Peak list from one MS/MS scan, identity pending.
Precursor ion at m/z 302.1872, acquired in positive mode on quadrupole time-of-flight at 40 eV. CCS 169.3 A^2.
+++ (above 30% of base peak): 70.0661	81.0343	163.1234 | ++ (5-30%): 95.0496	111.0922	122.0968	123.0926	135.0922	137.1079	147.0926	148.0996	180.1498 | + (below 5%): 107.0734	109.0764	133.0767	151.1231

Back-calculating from [M+H]+, 302.1872 - 1.0073 yields a neutral mass of 301.1799 Da.
10 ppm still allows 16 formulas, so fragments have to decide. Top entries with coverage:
C14H24FN3O3 -0.8 ppm, 95%
C17H23N3O2 +3.0 ppm, 100%
C10H20FN9O +8.1 ppm, 100%
Result: C17H23N3O2 (+3.0 ppm, RDBE 8). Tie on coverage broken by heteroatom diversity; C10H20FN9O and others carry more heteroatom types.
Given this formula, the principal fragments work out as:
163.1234 C10H15N2+, loss of C7H9NO2
148.0996 C9H12N2+, loss of C8H12NO2
147.0926 C9H11N2+, loss of C8H13NO2
137.1079 C8H13N2+, loss of C9H11NO2
123.0926 C7H11N2+, loss of C10H13NO2
111.0922 C6H11N2+, loss of C11H13NO2
95.0496 C6H7O+, loss of C11H17N3O
81.0343 C5H5O+, loss of C12H19N3O
70.0661 C4H8N+, loss of C13H16N2O2; pyrrolinium (proline/pyrrolidine immonium)
Fragment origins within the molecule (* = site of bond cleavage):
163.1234 *CCCC(*)c1c(C)nn(C)c1C
148.0996 *CCC(*)c1c(C)nn(C)c1C
147.0926 *CCC(*)c1c(C)nn(C)c1C
137.1079 *CC(*)c1c(C)nn(C)c1C
Thus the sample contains 3-(furan-2-yl)-1-[2-(1,3,5-trimethyl-1H-pyrazol-4-yl)pyrrolidin-1-yl]propan-1-one (C17H23N3O2), drawn as Cc1nn(C)c(C)c1C1CCCN1C(=O)CCc1ccco1.
Stereochemistry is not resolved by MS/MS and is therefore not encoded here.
